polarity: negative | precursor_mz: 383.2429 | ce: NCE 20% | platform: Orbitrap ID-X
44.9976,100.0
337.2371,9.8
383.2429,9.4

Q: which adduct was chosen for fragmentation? [M+HCOO]-. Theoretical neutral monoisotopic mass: 338.2457. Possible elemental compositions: C14H35N4O3P (+0.1 ppm), C20H34O4 (-3.0 ppm), C16H30N6O2 (+4.9 ppm); 8 CHNOPSFCl formulas within 5 ppm. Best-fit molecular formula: C20H34O4. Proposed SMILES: CC1=CC(=O)C2C(C)(C)CCCC2(C)C1CCC(C)(O)C(O)CO.
